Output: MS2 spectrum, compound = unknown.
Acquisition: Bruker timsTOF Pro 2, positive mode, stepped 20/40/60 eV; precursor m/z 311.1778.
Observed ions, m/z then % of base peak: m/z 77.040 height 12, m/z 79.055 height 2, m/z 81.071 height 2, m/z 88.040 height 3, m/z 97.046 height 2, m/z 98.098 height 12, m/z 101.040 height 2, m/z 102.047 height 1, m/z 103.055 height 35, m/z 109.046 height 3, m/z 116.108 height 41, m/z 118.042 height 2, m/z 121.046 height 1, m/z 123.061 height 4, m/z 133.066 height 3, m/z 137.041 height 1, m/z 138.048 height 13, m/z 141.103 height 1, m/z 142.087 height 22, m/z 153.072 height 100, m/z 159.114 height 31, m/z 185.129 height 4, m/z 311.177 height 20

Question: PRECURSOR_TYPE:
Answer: [M+H]+
Question: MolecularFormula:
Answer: C16H23FN2O3
Question: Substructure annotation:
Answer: alcohol; methoxy; urea; benzene ring; piperidine; aryl fluoride
Question: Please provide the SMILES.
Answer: C1C(CO)CCCN1C(=O)NC(C)c1c(F)cccc1OC
